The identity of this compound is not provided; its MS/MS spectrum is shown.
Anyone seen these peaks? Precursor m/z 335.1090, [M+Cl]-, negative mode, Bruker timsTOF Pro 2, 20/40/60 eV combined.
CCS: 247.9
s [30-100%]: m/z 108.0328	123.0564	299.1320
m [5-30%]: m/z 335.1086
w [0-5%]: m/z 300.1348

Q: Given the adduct [M+Cl]-, what is the neutral mass? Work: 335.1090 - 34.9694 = 300.1396 Da.
Taking C13H18F2N4O2 from the 32 candidates at 10 ppm (-0.6 ppm error, RDBE 6).
What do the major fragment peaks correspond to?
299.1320 C13H17F2N4O2-, loss of hydrogen chloride (ClH)
123.0564 C6H7N2O-, loss of C7H11ClF2N2O
Solution: 3-[1-(2,2-difluoroethyl)pyrrolidin-3-yl]-1-(2-methoxypyridin-4-yl)urea (C13H18F2N4O2), SMILES COc1cc(NC(=O)NC2CCN(CC(F)F)C2)ccn1.
